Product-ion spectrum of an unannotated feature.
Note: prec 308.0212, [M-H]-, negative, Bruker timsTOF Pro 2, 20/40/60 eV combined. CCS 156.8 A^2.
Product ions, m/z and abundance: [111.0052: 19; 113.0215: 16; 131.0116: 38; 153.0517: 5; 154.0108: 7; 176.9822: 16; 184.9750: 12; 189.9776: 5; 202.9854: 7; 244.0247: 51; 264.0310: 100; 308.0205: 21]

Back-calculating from [M-H]-, 308.0212 + 1.0073 yields a neutral mass of 309.0285 Da.
72 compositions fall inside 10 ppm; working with C11H10F3NO4S (+0.7 ppm; RDBE 6).
What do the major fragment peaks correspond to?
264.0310 C10H9F3NO2S-, loss of carbon dioxide (CO2)
244.0247 C10H8F2NO2S-, loss of CHFO2
176.9822 C6H3F2O2S-, loss of C5H6FNO2
131.0116 C6H2F3-, loss of C5H7NO4S
111.0052 C6HF2-, loss of C5H8FNO4S
Annotation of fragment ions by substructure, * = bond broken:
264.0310 *C1CCN(S(=O)(=O)c2ccc(F)c(F)c2F)C1
131.0116 *c1ccc(F)c(F)c1F
The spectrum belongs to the C11H10F3NO4S compound O=C(O)C1CCN(S(=O)(=O)c2ccc(F)c(F)c2F)C1.
